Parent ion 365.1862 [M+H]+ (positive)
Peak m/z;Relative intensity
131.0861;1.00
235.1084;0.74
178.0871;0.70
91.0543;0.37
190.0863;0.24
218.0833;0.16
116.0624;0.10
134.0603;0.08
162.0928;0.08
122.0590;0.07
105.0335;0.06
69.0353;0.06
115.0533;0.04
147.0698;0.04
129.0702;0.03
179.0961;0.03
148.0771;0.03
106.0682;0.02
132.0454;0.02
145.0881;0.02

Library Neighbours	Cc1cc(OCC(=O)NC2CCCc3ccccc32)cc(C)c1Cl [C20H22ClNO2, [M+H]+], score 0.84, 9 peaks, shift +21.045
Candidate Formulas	C14H26ClFN6O2 (-0.2 ppm), C22H24N2O3 (+0.6 ppm), C19H25F5O (-10.0 ppm); 60 CHNOPSFCl formulas within 10 ppm
Formula	C22H24N2O3
Fragments	235.1084 C12H15N2O3+, 218.0833 C12H12NO3+, 190.0863 C11H12NO2+, 178.0871 C10H12NO2+, 134.0603 C8H8NO+, 131.0861 C10H11+, 116.0624 C9H8+, 91.0543 C7H7+
Smiles	c12ccccc1C(NC(=O)COc1cccc(N3CCCC3=O)c1)CCC2
Instrument	Bruker timsTOF Pro 2
Collision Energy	stepped 20/40/60 eV
